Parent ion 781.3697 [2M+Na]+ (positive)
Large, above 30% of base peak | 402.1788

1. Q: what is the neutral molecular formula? C22H25N3O3
2. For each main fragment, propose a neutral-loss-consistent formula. 402.1788 C22H25N3NaO3+
3. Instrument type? Bruker timsTOF Pro 2
4. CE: stepped 20/40/60 eV
5. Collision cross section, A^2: 271.6
